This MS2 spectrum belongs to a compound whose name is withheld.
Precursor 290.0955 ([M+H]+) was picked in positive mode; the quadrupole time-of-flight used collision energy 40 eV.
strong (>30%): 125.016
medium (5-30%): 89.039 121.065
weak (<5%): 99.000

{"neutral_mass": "289.0870", "precursor_ion": "C16H17ClNO2+", "formula": "C16H16ClNO2", "rdbe": "9", "smiles": "COc1ccc(CC(=O)NCc2cccc(Cl)c2)cc1", "name": "N-[(3-chlorophenyl)methyl]-2-(4-methoxyphenyl)acetamide"}
